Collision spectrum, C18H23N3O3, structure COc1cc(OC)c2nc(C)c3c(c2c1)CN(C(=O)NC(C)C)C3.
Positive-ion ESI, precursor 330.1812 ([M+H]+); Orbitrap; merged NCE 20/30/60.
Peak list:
330.1812 ... 36%; 245.1285 ... 100%; 230.1052 ... 62%; 229.0974 ... 9%; 201.1023 ... 18%;
200.0945 ... 5%; 187.0866 ... 9%; 172.0995 ... 3%
